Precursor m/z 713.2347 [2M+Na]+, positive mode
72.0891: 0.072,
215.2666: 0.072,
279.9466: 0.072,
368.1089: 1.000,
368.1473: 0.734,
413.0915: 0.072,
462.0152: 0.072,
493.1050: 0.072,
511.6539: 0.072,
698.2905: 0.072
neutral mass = 345.1212
formula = C18H19NO6
instrument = Bruker timsTOF Pro 2
collision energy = 20 eV
ccs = 237.0
